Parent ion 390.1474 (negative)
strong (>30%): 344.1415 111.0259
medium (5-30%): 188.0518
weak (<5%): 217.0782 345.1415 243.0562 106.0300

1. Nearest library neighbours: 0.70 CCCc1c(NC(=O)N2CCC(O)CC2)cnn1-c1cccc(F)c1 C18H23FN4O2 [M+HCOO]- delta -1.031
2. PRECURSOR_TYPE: [M+HCOO]-
3. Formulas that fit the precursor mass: C19H24NO3P (-0.5 ppm), C18H20FN3O3 (+0.9 ppm), C12H25ClFN3O5 (+7.3 ppm); 56 CHNOPSFCl formulas within 10 ppm
4. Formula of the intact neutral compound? C18H20FN3O3
5. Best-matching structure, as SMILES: O=C(NCc1ccc(Oc2ccc(F)cc2)nc1)NCC1CCOC1
6. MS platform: Bruker timsTOF Pro 2
7. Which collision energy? stepped 20/40/60 eV
8. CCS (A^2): 200.0
